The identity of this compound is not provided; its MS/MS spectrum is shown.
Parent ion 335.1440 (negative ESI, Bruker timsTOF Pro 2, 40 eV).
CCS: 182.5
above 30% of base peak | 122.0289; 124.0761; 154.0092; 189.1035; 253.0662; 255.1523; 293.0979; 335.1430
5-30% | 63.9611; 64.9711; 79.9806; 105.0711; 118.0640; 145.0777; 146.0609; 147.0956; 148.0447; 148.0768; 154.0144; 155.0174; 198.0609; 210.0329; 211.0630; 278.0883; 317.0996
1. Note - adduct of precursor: [M-H]-
2. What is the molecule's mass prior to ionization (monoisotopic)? 336.1508
3. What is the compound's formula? C17H24N2O3S
4. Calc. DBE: 7
5. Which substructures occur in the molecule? amide, sulfonamide, benzene ring
6. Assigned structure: CC(C)NS(=O)(=O)c1cccc(CNC(=O)CC2C=CCC2)c1
